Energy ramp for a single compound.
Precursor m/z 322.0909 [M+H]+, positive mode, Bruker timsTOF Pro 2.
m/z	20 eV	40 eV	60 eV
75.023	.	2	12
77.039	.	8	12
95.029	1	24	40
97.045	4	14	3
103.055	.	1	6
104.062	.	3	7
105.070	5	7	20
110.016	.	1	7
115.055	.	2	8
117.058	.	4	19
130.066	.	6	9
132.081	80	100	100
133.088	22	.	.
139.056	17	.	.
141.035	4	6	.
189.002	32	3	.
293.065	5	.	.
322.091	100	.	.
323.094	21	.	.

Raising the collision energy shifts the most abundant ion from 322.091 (C16H17FNO3S+) to 132.081 (C9H10N+).
Top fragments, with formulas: 189.002 C7H6FO3S+; 132.081 C9H10N+; 105.070 C8H9+; 97.045 C6H6F+; 95.029 C6H4F+; 77.039 C6H5+; 75.023 C6H3+
What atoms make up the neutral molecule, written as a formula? C16H16FNO3S
Best-matching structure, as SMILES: S(=O)(=O)(c1cc(F)ccc1OC)N1CCc2ccccc2C1
